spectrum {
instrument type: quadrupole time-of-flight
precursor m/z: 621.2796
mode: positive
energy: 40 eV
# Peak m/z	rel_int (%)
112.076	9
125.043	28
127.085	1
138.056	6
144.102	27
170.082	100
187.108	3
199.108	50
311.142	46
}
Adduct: [2M+H]+
Neutral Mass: 310.1351
Formula: C15H22N2O3S
Fragments: 311.142 C15H23N2O3S+; 199.108 C9H15N2O3+; 170.082 C8H12NO3+
Smiles: CCc1ccc(CNC(=O)NC2CCC(C(=O)OC)C2)s1
